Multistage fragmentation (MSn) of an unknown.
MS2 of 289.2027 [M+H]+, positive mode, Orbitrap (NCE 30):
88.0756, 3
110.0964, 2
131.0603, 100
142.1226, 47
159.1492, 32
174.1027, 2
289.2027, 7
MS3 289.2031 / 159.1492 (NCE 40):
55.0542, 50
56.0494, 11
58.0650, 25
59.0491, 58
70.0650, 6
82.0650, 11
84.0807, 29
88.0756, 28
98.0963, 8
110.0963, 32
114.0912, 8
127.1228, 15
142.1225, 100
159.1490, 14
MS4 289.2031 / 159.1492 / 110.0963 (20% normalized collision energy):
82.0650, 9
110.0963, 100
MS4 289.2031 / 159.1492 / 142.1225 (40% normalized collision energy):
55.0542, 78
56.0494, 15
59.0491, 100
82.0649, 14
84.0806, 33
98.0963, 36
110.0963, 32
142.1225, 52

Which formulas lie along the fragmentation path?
C16H25N4O+, minus C8H6N2 gives C8H19N2O+, minus CH7NO gives C7H12N+
C16H25N4O+, minus C8H6N2 gives C8H19N2O+, minus H3N gives C8H16NO+
{"formula": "C16H24N4O", "smiles": "N(Cc1ccc2nc[nH]c2c1)C1CCN(CCOC)CC1"}
